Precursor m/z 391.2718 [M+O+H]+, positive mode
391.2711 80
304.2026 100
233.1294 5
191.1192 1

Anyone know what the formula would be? C21H34N4O2. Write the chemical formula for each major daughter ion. 304.2026 C17H26N3O2+, 233.1294 C13H17N2O2+. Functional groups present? amide, methoxy, tertiary amine, pyrrolidine, pyrazole. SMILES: CC(C)(CNC(=O)C1C2CCC1(c1ccnn1CCOC)C2)N1CCCC1. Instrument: Bruker timsTOF Pro 2. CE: 20 eV. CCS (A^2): 186.1.
